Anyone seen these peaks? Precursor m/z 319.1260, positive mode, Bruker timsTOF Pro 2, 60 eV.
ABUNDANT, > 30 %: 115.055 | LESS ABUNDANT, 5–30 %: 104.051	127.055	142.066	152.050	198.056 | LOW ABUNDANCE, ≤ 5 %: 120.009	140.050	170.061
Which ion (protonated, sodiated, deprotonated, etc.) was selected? [M+H]+. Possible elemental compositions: C9H18ClF3N6O (+1.4 ppm), C17H16F2N2O2 (+2.3 ppm), C10H24FN2O4PS (+2.8 ppm), C10H13F3N8O (+7.2 ppm); 55 CHNOPSFCl formulas within 10 ppm. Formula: C17H16F2N2O2. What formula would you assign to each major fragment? 198.056 C12H8NO2+, 120.009 C6H2NO2+, 115.055 C6H8FO+. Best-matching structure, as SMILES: C(=O)(c1ccc(-c2ccccc2)[nH]c1=O)N(CC(F)F)C1CC1.
